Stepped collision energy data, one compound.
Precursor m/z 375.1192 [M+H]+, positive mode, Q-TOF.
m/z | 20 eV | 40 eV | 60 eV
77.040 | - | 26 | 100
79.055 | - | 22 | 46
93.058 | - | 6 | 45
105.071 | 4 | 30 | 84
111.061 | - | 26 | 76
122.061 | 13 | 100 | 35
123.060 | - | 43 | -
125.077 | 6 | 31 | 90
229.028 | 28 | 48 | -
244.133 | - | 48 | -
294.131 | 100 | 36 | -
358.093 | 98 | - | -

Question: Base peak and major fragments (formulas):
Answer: 358.093 C16H18F2NO4S+; 294.131 C16H18F2NO2+; 244.133 C15H18NO2+; 123.060 C8H8F+; 79.055 C6H7+
Question: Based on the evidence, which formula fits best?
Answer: C16H20F2N2O4S
Question: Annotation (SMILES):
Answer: O=S(N)(=O)c1ccc(OC)c(NC(=O)CC23CCCCC2C3(F)F)c1
